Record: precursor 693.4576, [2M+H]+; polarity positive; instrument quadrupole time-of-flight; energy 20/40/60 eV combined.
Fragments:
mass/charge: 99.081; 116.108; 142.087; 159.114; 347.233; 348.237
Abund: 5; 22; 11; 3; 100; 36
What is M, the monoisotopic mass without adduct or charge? 346.2256. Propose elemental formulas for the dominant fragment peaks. 347.233 C20H31N2O3+; 142.087 C7H12NO2+; 116.108 C6H14NO+. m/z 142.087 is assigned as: C7H12NO2+. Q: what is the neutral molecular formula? C20H30N2O3. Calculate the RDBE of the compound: 7. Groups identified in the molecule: alcohol; methoxy; urea; benzene ring; pyrrolidine. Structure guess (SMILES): COc1cccc(C2(CNC(=O)N3CCC(CCO)C3)CCCC2)c1.
